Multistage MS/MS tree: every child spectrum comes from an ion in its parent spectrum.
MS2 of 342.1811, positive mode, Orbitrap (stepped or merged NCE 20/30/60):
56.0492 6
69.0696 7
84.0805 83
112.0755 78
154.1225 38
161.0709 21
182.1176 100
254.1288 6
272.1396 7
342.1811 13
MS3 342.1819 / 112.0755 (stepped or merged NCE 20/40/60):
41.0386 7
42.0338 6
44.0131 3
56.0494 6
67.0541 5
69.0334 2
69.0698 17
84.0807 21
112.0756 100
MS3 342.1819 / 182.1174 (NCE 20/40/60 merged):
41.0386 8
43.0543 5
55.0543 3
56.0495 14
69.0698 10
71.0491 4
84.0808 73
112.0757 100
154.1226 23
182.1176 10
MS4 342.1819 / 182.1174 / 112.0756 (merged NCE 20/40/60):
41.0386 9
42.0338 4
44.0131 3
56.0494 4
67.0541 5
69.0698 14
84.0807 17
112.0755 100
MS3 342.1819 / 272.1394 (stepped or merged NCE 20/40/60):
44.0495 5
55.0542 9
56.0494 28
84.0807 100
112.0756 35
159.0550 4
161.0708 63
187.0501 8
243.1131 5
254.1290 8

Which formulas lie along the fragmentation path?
C19H24N3O3+, minus C13H14N2O2 gives C6H10NO+
C19H24N3O3+, minus C9H8N2O gives C10H16NO2+, minus C4H6O gives C6H10NO+
C19H24N3O3+, minus C4H6O gives C15H18N3O2+
{"adduct": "[M+H]+", "formula": "C19H23N3O3", "smiles": "CCCC(=O)N1CCCC(C(=O)Nc2cccc3c(=O)[nH]ccc23)C1"}
